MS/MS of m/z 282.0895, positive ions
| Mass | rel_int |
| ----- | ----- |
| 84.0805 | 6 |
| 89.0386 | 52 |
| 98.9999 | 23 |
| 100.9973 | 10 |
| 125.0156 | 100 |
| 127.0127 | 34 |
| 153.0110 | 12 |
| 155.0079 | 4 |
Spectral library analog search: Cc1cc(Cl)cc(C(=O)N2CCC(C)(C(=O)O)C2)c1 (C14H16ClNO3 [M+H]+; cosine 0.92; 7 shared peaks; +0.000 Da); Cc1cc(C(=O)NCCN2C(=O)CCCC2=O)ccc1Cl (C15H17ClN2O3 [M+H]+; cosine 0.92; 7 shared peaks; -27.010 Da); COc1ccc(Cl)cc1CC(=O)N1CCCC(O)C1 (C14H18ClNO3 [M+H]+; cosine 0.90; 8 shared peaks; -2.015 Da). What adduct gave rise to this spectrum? [M+H]+. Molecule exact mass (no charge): 281.0819. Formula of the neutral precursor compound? C14H16ClNO3. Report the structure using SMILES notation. Cc1ccc(C(=O)N2CCCC2(C)C(=O)O)cc1Cl. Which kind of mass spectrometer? Bruker timsTOF Pro 2. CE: 60 eV. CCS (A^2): 162.7.
